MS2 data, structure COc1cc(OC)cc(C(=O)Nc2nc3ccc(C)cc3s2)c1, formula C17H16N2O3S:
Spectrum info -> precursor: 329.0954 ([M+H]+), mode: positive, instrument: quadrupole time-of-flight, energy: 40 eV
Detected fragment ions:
77.039 = 16.1 | 79.018 = 2.0 | 79.054 = 4.4 | 92.026 = 3.9 | 94.041 = 4.6 | 107.013 = 4.7 | 107.050 = 22.5 | 109.065 = 8.3 | 122.037 = 63.1 | 137.060 = 100.0 | 165.055 = 98.8
CCS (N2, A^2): 180.2
